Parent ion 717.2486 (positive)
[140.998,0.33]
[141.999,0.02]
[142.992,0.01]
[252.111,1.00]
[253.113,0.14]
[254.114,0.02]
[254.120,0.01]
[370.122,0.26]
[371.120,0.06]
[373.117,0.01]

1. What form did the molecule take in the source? [2M+Na]+
2. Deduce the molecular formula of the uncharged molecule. C17H21N3O3S
3. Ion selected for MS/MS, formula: C34H42N6NaO6S2+
4. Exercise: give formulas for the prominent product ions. 252.111 C13H15N3NaO+; 140.998 C4H6NaO2S+
5. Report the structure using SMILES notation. Cc1cc(NC(=O)CCc2ccccc2)n(C2CCS(=O)(=O)C2)n1
6. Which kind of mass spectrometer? Bruker timsTOF Pro 2
7. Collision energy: 60 eV
8. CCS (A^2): 253.7
